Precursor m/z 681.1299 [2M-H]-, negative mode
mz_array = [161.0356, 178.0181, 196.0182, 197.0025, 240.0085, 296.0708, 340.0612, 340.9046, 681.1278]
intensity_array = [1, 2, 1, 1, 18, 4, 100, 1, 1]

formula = C13H15N3O6S
fragments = 340.0612 C13H14N3O6S-, 296.0708 C12H14N3O4S-, 240.0085 C8H6N3O4S-
smiles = CC(CNS(=O)(=O)c1ccc2[nH]c(=O)[nH]c(=O)c2c1)CC(=O)O
instrument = Bruker timsTOF Pro 2
collision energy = 20/40/60 eV combined
ccs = 230.6
